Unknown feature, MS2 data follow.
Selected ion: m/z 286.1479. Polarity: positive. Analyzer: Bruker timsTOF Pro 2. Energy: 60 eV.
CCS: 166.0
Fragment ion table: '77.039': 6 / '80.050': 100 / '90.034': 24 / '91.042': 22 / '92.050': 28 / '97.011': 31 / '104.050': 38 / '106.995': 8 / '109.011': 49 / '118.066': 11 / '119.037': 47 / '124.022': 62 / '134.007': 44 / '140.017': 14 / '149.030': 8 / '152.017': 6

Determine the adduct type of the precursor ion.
[M+H]+
Formula, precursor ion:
C14H24NO3S+
Fragment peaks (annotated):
124.022 C6H6NS+, 109.011 C6H5S+, 80.050 C5H6N+
Suggest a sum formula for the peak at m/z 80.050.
C5H6N+
Neutral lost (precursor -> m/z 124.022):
C8H18O3
Give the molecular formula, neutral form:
C14H23NO3S
Anyone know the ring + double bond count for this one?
4
Give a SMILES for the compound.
CCS(=O)(=O)c1ccccc1NCC(O)C(C)(C)C
What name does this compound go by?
1-{[2-(ethanesulfonyl)phenyl]amino}-3,3-dimethylbutan-2-ol
